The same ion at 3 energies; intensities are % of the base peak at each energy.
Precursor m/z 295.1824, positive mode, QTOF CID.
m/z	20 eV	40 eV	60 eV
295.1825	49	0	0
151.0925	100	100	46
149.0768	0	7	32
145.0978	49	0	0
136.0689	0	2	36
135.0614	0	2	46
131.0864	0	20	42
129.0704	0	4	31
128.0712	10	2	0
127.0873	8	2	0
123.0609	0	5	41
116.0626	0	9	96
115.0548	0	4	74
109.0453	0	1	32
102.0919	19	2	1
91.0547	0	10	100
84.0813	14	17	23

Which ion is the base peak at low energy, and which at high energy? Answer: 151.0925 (C10H12F+) and 91.0547 (C7H7+), respectively.
Question: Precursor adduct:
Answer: [M+H]+
Question: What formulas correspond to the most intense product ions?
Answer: 151.0925 C10H12F+; 149.0768 C10H10F+; 145.0978 C6H13N2O2+; 136.0689 C9H9F+; 135.0614 C9H8F+; 128.0712 C6H10NO2+; 123.0609 C8H8F+; 115.0548 C9H7+
Question: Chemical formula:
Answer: C16H23FN2O2
Question: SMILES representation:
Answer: Cc1cc(C(C)NC(=O)N2CCCC(O)C2)cc(C)c1F
